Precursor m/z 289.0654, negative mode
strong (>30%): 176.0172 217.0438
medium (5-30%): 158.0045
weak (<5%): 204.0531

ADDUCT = [M-H]-
CANDIDATE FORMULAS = C14H14N2O3S (+0.6 ppm), C9H17F3N2OS2 (-2.6 ppm), C12H19O4PS (-5.1 ppm), C6H13ClF2N6O3 (+7.3 ppm), C11H16Cl2N4O (+8.8 ppm); 57 CHNOPSFCl formulas within 10 ppm
FORMULA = C14H14N2O3S
SMILES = Cc1nc(-c2cccc(C(=O)NCCC(=O)O)c2)cs1
INSTRUMENT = Bruker timsTOF Pro 2
COLLISION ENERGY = 40 eV
CCS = 175.2
